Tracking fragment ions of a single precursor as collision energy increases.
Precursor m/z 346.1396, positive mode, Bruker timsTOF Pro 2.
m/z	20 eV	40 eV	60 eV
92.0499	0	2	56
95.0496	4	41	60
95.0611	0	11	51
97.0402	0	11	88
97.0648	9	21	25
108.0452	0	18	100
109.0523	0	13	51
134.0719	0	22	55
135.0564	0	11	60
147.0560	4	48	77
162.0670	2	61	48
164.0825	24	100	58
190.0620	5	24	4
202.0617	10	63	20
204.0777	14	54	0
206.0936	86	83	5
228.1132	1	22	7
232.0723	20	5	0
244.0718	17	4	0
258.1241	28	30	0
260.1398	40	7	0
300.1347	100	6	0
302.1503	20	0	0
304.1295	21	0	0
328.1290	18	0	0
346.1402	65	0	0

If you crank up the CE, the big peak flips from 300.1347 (C16H18N3O3+) to 108.0452 (C6H6NO+).
Adduct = [M+H]+
Formula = C17H19N3O5
Smiles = Cc1nc(COc2ccc(NC(=O)C3(C(=O)O)CC3(C)C)cc2)no1
